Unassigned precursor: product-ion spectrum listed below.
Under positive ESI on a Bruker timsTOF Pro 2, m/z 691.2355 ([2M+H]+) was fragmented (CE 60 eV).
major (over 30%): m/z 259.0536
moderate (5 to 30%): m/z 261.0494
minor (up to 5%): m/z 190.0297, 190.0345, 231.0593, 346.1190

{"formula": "C17H19N3O3S", "smiles": "Cc1ncc(C(=O)Nc2ccc(C)c(C(=O)N3CCOCC3)c2)s1"}
